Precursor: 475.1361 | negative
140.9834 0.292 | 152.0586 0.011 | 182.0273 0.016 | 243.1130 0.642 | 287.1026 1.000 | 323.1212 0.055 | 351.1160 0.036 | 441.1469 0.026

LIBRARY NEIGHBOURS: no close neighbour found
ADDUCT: [M-H]-
FORMULA: C23H28N2O5S2
FRAGMENTS: 287.1026 C15H15N2O4-, 243.1130 C14H15N2O2-, 140.9834 C6H5S2-
CLASS: Carboxylic acids and derivatives / Amino acids, peptides, and analogues
SMILES: CCOC(=O)C(CCc1ccccc1)NC1CSC(c2cccs2)CN(CC(=O)O)C1=O
NAME: Temocapril
INSTRUMENT: Orbitrap ID-X
COLLISION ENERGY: 20% (normalized)
